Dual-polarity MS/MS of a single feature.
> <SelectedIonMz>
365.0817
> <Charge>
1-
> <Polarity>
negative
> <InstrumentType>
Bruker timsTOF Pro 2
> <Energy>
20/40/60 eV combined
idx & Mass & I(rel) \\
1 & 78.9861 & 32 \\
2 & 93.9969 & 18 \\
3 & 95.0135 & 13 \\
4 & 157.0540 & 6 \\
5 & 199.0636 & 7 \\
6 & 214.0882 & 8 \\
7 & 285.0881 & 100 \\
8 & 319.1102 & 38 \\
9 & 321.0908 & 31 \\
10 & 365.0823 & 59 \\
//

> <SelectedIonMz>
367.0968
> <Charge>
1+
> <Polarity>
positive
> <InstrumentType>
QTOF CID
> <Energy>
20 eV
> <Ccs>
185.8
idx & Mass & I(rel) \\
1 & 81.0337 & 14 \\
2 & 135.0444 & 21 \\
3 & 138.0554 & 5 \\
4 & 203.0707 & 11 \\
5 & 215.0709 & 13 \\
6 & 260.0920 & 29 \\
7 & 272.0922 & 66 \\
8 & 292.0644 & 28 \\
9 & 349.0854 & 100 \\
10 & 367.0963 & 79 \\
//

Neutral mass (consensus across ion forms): 366.0890 from 365.0817 as [M-H]-; 366.0895 from 367.0968 as [M+H]+
Write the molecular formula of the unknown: C16H18N2O6S. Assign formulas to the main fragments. from the [M-H]- precursor, 321.0908 C15H17N2O4S-; 285.0881 C15H13N2O4-; 95.0135 C5H3O2-; 93.9969 CH4NO2S-; 78.9861 CH3O2S-. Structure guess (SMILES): C(=O)(O)c1ccc(CN(C)C(=O)c2ccc(CNS(C)(=O)=O)o2)cc1.
